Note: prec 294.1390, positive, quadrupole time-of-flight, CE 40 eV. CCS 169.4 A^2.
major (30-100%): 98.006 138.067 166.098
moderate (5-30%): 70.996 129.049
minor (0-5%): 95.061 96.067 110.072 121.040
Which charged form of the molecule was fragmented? [M+H]+. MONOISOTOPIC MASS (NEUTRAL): 293.1310. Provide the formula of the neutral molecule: C13H19N5OS. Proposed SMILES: CCn1nc(C)c(NC(=O)N(C)Cc2cscn2)c1C.
